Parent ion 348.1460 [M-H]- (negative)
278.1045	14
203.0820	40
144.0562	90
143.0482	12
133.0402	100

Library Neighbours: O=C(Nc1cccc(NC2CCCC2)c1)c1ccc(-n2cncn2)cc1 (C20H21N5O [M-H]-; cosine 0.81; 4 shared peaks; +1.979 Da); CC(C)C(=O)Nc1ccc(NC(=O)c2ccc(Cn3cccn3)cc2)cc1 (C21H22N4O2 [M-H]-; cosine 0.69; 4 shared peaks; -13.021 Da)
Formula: C19H19N5O2
Fragments: 203.0820 C11H11N2O2-; 144.0562 C8H6N3-; 133.0402 C7H5N2O-
Groups: amide; benzene ring
Smiles: N(C(=O)C(C)C)c1cccc(NC(=O)c2cccc(-c3ncn[nH]3)c2)c1
Instrument: Orbitrap ID-X
Collision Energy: 60% (normalized)
